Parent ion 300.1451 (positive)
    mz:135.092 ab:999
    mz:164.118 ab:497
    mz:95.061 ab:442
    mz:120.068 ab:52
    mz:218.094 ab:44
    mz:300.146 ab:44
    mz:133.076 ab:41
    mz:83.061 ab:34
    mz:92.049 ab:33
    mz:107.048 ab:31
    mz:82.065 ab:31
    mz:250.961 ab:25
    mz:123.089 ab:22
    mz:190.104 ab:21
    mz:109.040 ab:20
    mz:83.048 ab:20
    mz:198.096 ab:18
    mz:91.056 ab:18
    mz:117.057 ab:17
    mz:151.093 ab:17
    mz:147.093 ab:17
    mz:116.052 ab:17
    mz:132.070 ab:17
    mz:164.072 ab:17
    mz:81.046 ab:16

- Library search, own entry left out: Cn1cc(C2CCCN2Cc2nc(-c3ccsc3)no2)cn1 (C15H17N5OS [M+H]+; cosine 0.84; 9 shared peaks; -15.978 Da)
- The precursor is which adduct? [M+H]+
- Exact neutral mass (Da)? 299.1382
- Candidate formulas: C15H17N5O2 (-1.3 ppm), C14H21NO6 (+3.1 ppm), C11H25NO6S (-8.1 ppm); 23 CHNOPSFCl formulas within 10 ppm
- Molecular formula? C15H17N5O2
- Structure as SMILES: Cn1cc(C2CCCN2Cc2nc(-c3ccoc3)no2)cn1
- MS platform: Bruker timsTOF Pro 2
- Which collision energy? 20/40/60 eV combined
- CCS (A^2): 164.2
